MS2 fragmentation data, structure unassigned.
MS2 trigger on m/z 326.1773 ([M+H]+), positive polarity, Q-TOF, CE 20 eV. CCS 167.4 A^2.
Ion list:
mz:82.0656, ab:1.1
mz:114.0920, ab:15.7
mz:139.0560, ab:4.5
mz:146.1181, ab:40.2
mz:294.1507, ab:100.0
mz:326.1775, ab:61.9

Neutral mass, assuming [M+H]+: 326.1773 - 1.0073 = 325.1700 Da.
Mass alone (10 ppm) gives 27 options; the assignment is C17H24FNO4, error +3.3 ppm, RDBE 6.
How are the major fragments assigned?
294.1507 C16H21FNO3+, loss of methanol (CH4O)
146.1181 C7H16NO2+, loss of C10H9FO2
139.0560 C8H8FO+, loss of C9H17NO3
114.0920 C6H12NO+, loss of C11H13FO3
Annotation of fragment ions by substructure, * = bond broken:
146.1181 *N1CC(OC)CC1COC
139.0560 *Cc1ccc(OC)c(F)c1
These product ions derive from COCC1CC(OC)CN1C(=O)CCc1ccc(OC)c(F)c1, molecular formula C17H24FNO4.
